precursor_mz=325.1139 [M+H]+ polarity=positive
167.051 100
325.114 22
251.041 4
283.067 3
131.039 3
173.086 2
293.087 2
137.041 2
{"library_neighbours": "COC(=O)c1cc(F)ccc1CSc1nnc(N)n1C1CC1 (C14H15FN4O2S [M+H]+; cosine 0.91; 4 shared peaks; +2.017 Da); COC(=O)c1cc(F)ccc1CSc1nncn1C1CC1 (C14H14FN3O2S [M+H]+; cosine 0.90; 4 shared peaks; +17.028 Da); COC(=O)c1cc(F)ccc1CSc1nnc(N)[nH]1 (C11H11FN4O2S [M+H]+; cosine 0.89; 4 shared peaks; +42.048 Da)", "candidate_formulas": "C13H22ClFN2O2S (-2.6 ppm), C14H17FN4O2S (+3.1 ppm), C13H19ClF2N2O3 (+4.3 ppm), C10H21Cl2F3N4 (-9.0 ppm); 63 CHNOPSFCl formulas within 10 ppm", "formula": "C14H17FN4O2S", "rdbe": "8", "smiles": "COC(=O)c1cc(F)ccc1CSc1nnc(N)n1C(C)C", "instrument": "Bruker timsTOF Pro 2", "collision_energy": "20 eV", "ccs": "171.7"}
